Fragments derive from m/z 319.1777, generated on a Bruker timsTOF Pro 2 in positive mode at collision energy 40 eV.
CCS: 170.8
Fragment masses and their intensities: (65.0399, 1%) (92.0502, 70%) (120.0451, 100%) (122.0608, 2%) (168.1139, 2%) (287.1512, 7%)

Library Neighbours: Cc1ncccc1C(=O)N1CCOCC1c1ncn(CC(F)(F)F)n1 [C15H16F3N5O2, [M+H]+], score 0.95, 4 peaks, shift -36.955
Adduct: [M+H]+
Formula: C16H22N4O3
Fragments: 287.1512 C15H19N4O2+, 120.0451 C7H6NO+, 92.0502 C6H6N+
Smiles: COCCN1C(=O)NC2CN(C(=O)c3cccnc3C)CCC21
